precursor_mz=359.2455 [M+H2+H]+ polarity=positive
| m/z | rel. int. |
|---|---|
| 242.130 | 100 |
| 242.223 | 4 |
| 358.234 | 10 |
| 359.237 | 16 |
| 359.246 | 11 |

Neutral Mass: 356.2212
Formula: C20H28N4O2
Smiles: CCCc1c(NC(=O)NC2CCCOCC2)cnn1-c1cccc(C)c1
Name: 3-[1-(3-methylphenyl)-5-propyl-1H-pyrazol-4-yl]-1-(oxepan-4-yl)urea
Instrument: Bruker timsTOF Pro 2
Collision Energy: 20 eV
Ccs: 194.1
